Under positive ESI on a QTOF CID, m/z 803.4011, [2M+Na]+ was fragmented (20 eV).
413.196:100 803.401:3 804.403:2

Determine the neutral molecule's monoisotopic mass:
390.2056
Which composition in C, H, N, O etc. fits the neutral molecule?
C23H26N4O2
Count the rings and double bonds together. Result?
13
